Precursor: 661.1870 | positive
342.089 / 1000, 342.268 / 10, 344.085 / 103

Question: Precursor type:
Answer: [2M+Na]+
Question: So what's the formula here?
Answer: C15H17N3O3S
Question: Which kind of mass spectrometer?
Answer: Bruker timsTOF Pro 2
Question: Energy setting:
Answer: 20 eV
Question: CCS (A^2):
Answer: 255.8
